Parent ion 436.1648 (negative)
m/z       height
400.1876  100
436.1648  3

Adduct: [M+Cl]-
Formula: C21H27N3O5
Neutral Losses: ClH (hydrogen chloride) to 400.1876
Name: ETHYL 5-(3-{[(FURAN-2-YL)METHYL]CARBAMOYL}PIPERIDINE-1-CARBONYL)-2,4-DIMETHYL-1H-PYRROLE-3-CARBOXYLATE
Smiles: CCOC(=O)c1c(C)[nH]c(C(=O)N2CCCC(C(=O)NCc3ccco3)C2)c1C
Instrument: Orbitrap ID-X
Collision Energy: NCE 15%
